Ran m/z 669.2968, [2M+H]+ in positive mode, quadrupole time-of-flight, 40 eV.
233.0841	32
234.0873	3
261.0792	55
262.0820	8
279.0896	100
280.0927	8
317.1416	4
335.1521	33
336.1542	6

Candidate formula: C16H19FN4O3.
